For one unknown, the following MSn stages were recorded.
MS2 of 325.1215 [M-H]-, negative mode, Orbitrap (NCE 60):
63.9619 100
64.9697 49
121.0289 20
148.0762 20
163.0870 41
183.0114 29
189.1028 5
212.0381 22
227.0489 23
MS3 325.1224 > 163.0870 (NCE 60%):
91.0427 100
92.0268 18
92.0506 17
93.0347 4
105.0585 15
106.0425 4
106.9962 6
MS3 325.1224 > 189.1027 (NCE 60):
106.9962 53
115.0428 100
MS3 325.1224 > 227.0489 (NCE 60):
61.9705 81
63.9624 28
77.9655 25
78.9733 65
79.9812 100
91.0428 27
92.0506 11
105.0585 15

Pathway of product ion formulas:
C15H21N2O4S- -(C6H10O)-> C9H11N2O3S-
formula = C15H22N2O4S
smiles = CN(C)C(=O)c1cccc(S(=O)(=O)NC2CCCOCC2)c1
name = N,N-dimethyl-3-[(oxepan-4-yl)sulfamoyl]benzamide
